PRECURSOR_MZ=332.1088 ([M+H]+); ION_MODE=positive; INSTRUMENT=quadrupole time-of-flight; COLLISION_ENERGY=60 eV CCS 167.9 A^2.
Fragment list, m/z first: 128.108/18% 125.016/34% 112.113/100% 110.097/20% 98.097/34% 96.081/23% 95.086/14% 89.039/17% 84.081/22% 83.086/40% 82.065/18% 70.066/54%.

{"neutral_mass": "331.1009", "precursor_ion": "C15H23ClNO3S+", "fragments": "112.113 C7H14N+; 83.086 C6H11+; 70.066 C4H8N+", "diagnostic_ions": "125.016 = chlorobenzyl", "formula": "C15H22ClNO3S", "rdbe": "5", "groups": "alcohol; sulfonamide; benzene ring; aryl chloride", "smiles": "Cc1cccc(Cl)c1S(=O)(=O)N1CCCC(CCO)CC1"}
